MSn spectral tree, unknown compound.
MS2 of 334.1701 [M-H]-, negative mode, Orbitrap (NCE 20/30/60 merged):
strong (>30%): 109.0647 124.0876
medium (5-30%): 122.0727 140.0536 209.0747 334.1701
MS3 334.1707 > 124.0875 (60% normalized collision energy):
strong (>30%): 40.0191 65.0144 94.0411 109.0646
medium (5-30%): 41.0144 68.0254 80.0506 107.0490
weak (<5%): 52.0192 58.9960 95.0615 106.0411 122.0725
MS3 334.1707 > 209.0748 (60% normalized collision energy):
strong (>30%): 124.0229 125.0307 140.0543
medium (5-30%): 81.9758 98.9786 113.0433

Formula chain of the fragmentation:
C16H24N5OS- -(C10H14N2OS)-> C6H10N3-
C16H24N5OS- -(C6H11N3)-> C10H13N2OS-
Q: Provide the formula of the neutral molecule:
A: C16H25N5OS
Q: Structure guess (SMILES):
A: CCc1cc(NC(=O)NC(C)c2nc(C(C)(C)C)cs2)n(C)n1
Q: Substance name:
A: 1-[1-(4-tert-butyl-1,3-thiazol-2-yl)ethyl]-3-(3-ethyl-1-methyl-1H-pyrazol-5-yl)urea
